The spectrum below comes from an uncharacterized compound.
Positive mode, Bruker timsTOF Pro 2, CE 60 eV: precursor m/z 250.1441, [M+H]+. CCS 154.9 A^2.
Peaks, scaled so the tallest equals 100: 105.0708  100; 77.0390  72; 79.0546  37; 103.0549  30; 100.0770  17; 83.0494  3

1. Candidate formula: C14H19NO3
2. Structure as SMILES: Cc1cccc(CC(=O)NC(C)CCC(=O)O)c1
